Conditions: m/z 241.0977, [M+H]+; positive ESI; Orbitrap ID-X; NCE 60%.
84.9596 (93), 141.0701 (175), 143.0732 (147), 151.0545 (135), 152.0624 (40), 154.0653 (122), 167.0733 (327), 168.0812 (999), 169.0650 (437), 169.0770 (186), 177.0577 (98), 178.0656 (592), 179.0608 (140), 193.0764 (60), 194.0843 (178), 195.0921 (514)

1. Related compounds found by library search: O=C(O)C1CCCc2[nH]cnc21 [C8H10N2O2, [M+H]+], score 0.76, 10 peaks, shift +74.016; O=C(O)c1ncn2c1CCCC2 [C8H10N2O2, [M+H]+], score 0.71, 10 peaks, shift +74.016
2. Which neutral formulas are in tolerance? C8H18Cl2N4 (-1.8 ppm), C14H12N2O2 (+2.3 ppm), C12H17O3P (-4.6 ppm), C11H16ClF3 (+4.8 ppm), C6H16N4O4S (+5.0 ppm); 9 CHNOPSFCl formulas within 5 ppm
3. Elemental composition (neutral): C14H12N2O2
4. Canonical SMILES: Nc1ccc(C=Cc2cccc(C(=O)O)n2)cc1
